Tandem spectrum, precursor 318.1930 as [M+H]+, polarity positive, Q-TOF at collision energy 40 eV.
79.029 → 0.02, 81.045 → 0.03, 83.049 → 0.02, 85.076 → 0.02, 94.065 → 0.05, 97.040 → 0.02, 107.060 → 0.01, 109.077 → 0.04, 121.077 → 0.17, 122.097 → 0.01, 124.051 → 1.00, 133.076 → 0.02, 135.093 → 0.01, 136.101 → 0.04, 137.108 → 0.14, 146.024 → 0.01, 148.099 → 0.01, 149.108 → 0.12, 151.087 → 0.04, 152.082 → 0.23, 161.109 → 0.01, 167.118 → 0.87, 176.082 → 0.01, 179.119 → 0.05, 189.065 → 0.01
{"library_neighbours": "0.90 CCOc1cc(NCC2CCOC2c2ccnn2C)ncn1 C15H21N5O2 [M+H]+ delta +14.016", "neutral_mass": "317.1852", "formula": "C16H23N5O2", "fragments": "167.118 C9H15N2O+, 152.082 C7H10N3O+, 137.108 C8H13N2+, 124.051 C5H6N3O+, 121.077 C7H9N2+", "smiles": "CCOc1cc(NCC2CCOC2c2ccnn2CC)ncn1"}
